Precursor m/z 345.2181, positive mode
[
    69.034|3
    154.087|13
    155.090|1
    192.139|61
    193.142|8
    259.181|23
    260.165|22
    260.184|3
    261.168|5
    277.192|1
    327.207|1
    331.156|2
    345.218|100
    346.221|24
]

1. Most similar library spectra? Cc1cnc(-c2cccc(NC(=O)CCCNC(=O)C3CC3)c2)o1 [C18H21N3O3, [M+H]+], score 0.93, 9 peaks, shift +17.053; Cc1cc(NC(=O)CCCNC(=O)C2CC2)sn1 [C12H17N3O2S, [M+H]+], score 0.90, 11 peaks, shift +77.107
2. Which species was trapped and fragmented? [M+H]+
3. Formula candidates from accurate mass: C20H28N2O3 (+2.4 ppm), C16H32F3O2P (+4.7 ppm), C18H25FN6 (-4.8 ppm); 26 CHNOPSFCl formulas within 10 ppm
4. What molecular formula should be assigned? C20H28N2O3
5. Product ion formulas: 260.165 C16H22NO2+; 259.181 C16H23N2O+; 192.139 C12H18NO+; 154.087 C8H12NO2+; 69.034 C4H5O+
6. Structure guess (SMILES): COc1ccccc1CC1CCCN1C(=O)CCCNC(=O)C1CC1
7. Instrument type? Bruker timsTOF Pro 2
8. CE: 20 eV
9. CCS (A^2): 181.9
